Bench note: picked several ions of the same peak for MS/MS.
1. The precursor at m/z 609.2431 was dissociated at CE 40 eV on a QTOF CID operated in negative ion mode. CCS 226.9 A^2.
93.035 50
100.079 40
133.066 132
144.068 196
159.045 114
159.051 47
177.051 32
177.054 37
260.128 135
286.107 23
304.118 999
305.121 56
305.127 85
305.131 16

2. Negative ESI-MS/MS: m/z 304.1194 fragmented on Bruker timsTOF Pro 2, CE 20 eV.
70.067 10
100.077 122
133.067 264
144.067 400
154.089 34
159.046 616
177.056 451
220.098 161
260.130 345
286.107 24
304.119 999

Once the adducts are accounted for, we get 305.1252 from 609.2431 as [2M-H]-; 305.1267 from 304.1194 as [M-H]-.
Based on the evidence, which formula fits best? C16H19NO5. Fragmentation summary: from the [M-H]- precursor, 260.130 C15H18NO3-; 177.056 C10H9O3-; 159.046 C10H7O2-; 144.067 C6H10NO3-; 133.067 C9H9O-. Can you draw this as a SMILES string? O=C(O)CC1CN(C(=O)C2COc3ccccc3C2)CCO1.
